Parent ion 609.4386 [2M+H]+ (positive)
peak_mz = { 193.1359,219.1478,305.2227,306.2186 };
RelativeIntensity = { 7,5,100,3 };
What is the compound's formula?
C18H28N2O2
Calculate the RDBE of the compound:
6
Groups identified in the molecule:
amide; tertiary amine; benzene ring
Predicted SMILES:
CN(C)CCc1ccc(C(=O)NC2CCOC(C)(C)C2)cc1
Instrument:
Bruker timsTOF Pro 2
Which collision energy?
40 eV
Collision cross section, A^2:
255.6
